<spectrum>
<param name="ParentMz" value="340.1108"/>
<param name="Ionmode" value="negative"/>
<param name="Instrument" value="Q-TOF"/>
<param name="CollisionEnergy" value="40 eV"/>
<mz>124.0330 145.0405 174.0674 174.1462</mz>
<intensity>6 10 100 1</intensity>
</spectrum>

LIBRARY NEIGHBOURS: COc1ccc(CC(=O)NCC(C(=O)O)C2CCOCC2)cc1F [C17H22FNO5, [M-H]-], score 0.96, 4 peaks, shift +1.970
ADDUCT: [M-H]-
FORMULA: C18H16FN3O3
FRAGMENTS: 174.0674 C9H8N3O-; 145.0405 C8H5N2O-
RDBE: 12
SMILES: COc1ccc(F)cc1CC(=O)NCc1nc2ccccc2c(=O)[nH]1
